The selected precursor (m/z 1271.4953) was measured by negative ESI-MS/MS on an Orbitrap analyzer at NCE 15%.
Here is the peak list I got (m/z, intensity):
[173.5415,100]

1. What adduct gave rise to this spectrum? [M+HCOO]-
2. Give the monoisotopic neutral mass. 1226.4961
3. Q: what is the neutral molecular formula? C52H74N16O15S2
